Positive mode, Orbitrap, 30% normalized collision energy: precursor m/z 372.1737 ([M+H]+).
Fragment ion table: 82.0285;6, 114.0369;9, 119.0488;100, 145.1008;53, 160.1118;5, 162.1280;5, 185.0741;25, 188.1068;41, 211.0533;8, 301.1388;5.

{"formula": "C20H25N3O2S", "smiles": "CCNC(=O)c1cc(NC(=O)N2CCCC2c2cccc(C)c2)c(C)s1"}
